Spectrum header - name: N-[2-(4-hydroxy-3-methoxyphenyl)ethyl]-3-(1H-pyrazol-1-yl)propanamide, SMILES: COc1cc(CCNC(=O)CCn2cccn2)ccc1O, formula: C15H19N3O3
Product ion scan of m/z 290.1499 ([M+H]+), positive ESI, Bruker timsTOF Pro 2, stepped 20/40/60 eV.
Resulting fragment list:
Peak m/z | abundance
65.0390 | 35
69.0453 | 114
91.0546 | 600
95.0494 | 46
119.0496 | 307
123.0557 | 749
136.0522 | 103
151.0760 | 999
168.1022 | 38
205.0859 | 40
222.1130 | 560
290.1502 | 141
CCS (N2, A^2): 162.5
